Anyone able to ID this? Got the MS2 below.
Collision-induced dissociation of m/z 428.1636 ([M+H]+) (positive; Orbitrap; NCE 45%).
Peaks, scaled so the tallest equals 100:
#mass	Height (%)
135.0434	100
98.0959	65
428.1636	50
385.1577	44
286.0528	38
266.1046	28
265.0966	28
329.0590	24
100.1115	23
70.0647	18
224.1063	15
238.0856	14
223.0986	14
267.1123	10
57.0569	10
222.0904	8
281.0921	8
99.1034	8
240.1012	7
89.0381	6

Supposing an [M+H]+ ion, M works out to 428.1636 - 1.0073 = 427.1563 Da.
Accurate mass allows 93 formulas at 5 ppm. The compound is C22H25N3O4S (-0.6 ppm, 12 rings plus double bonds).
Annotated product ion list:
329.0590 C16H13N2O4S+, loss of C6H13N
266.1046 C16H14N2O2+, loss of C6H12NO2S
265.0966 C16H13N2O2+, loss of C6H13NO2S
100.1115 C6H14N+, loss of C16H12N2O4S
98.0959 C6H12N+, loss of C16H14N2O4S
Structural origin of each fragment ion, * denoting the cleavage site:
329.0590 *S(=O)(=O)c1cc(-c2nnc(-c3ccc(OC)cc3)o2)ccc1C
266.1046 *c1cc(-c2nnc(-c3ccc(OC)cc3)o2)ccc1C
265.0966 *c1cc(-c2nnc(-c3ccc(OC)cc3)o2)ccc1C
100.1115 *N1CCCCCC1
Answer: 1-{5-[5-(4-METHOXYPHENYL)-1,3,4-OXADIAZOL-2-YL]-2-METHYLBENZENESULFONYL}AZEPANE; C22H25N3O4S; C1CCCN(S(=O)(=O)c2cc(-c3nnc(-c4ccc(OC)cc4)o3)ccc2C)CC1
